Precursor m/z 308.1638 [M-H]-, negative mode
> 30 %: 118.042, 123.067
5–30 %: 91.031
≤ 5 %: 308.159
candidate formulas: C14H28ClNO4 (+1.3 ppm), C16H19N7 (+2.9 ppm), C14H29Cl2N3 (-9.0 ppm); 23 CHNOPSFCl formulas within 10 ppm
formula: C16H19N7
smiles: CNc1cc(N2CCCC2CNc2cccc(C#N)n2)ncn1
instrument: Bruker timsTOF Pro 2
collision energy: 40 eV
ccs: 172.5
